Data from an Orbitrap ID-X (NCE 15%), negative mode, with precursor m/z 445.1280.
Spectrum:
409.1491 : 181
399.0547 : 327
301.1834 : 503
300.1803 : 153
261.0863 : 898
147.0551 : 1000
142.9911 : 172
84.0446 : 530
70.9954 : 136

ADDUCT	[M+Cl]-
CANDIDATE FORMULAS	C18H26ClF3N2O3 (+0.5 ppm), C21H22N4O5 (-1.0 ppm), C16H31ClN4O2S2 (+2.2 ppm), C16H31ClF3O4P (-3.6 ppm); 75 CHNOPSFCl formulas within 5 ppm
FORMULA	C21H22N4O5
SMILES	C(CCNC(=O)N1CC(=O)Nc2ccccc21)C(=O)NCc1ccc2c(c1)OCO2
